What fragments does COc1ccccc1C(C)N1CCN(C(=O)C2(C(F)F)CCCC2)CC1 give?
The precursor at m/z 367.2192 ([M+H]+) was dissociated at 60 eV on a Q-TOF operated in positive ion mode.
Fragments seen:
strong (>30%): 79.055 103.055 105.070 [C8H9+] 135.081
medium (5-30%): 77.039 99.061 [C6H8F+] 120.057 [C8H8O+]
weak (<5%): 91.055
